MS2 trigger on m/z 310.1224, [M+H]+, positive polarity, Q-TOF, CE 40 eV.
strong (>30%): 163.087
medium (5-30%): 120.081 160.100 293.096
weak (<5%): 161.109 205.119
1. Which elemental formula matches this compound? C14H19N3O3S
2. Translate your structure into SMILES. C(N)(=O)c1ccc(N2CCN(S(=O)(=O)C3CC3)CC2)cc1
